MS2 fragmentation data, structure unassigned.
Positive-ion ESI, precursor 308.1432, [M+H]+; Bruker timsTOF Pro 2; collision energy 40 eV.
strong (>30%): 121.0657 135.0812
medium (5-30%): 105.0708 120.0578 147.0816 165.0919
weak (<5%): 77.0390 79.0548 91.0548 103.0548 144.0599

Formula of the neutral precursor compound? C15H21N3O2S. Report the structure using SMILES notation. COc1ccc(C(CCO)Nc2nc(C(C)C)ns2)cc1.
